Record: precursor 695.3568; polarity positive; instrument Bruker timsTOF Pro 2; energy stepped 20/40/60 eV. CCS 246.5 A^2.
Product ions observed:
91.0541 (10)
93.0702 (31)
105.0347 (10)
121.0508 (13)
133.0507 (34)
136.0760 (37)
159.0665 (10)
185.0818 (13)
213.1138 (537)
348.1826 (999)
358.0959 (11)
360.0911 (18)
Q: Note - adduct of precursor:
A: [2M+H]+
Q: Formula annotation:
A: C20H21N5O
Q: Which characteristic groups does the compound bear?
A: amide; aniline nitrogen; nitrile; benzene ring; piperidine; pyrrolidine
Q: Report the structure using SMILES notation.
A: CN(C(=O)c1ccccc1)C1CC2CCC(C1)N2c1cnc(C#N)cn1
